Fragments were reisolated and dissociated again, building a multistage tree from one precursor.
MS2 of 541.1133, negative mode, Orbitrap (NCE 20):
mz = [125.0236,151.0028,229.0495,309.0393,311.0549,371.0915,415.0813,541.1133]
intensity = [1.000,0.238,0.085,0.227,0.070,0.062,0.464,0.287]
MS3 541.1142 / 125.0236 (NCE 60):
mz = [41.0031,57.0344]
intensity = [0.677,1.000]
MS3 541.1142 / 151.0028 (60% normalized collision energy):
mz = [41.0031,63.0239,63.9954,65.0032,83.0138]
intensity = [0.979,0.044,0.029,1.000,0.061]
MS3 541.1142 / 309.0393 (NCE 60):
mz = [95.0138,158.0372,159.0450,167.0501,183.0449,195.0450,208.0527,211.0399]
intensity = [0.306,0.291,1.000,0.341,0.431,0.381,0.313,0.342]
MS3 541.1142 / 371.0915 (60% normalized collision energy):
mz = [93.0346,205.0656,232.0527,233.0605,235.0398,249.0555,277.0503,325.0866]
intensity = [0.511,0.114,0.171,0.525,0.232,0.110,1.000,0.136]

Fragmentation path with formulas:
C30H21O10-, minus C24H16O7 gives C6H5O3-
C30H21O10-, minus C23H18O6 gives C7H3O4-
C30H21O10-, minus C13H12O4 gives C17H9O6-
C30H21O10-, minus C7H6O5 gives C23H15O5-
1. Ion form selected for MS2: [M-H]-
2. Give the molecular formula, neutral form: C30H22O10
3. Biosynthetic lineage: Shikimates and Phenylpropanoids > Flavonoids
4. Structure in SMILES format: O=C1c2c(O)cc(O)cc2OC(c2ccc(O)cc2)C1C1C(=O)c2c(O)cc(O)cc2OC1c1ccc(O)cc1
